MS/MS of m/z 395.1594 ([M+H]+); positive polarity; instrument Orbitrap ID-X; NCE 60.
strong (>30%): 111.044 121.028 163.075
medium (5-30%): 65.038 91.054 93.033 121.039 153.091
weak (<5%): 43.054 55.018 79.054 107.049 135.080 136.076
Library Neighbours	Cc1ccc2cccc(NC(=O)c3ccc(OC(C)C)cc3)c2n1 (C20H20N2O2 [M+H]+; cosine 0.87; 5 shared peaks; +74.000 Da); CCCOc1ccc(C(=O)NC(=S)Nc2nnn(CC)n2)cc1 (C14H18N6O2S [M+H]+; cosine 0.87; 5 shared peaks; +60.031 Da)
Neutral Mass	394.1529
Formula	C22H22N2O5
Precursor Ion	C22H23N2O5+
Fragments	163.075 C10H11O2+; 121.028 C7H5O2+; 65.038 C5H5+
Smiles	CCCOc1cccc(C(=O)Nc2cc(NC(=O)c3ccco3)ccc2OC)c1
